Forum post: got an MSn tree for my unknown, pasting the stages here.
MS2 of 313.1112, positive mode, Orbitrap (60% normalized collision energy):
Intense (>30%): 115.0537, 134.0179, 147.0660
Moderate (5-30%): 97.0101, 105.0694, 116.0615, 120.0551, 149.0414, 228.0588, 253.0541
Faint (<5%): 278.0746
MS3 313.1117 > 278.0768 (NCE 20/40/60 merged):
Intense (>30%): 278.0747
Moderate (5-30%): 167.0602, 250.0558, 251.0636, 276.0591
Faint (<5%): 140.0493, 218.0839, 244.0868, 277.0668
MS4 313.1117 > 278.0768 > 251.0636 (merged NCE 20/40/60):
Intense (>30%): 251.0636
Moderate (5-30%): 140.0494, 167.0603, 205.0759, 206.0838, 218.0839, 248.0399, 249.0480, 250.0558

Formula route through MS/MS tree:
C16H17N4OS+ -(H5NO)-> C16H12N3S+ -(CHN)-> C15H11N2S+
1. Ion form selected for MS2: [M+H]+
2. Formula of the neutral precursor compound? C16H16N4OS
3. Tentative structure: OC(CNc1ncnc2ncccc12)(c1cccs1)C1CC1
